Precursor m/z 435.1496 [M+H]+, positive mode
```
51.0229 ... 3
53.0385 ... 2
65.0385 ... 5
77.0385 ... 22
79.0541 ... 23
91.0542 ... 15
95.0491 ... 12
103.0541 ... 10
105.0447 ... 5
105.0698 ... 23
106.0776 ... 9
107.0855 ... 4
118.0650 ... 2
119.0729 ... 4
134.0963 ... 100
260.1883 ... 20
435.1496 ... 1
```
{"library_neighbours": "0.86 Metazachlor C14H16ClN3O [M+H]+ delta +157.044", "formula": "C22H27ClN2O3S", "fragments": "134.0963 C9H12N+, 105.0698 C8H9+, 79.0541 C6H7+", "diagnostic_ions": "77.0385 = phenyl", "groups": "amide, aniline nitrogen, sulfonamide, benzene ring, aryl chloride", "smiles": "Clc1ccc(S(=O)(=O)N(CC(=O)NC2CCCCC2)c2ccc(C)c(C)c2)cc1", "instrument": "Orbitrap ID-X, MSn scans merged into one pseudo-MS2", "collision_energy": "merged NCE 15/20/30/40/60"}
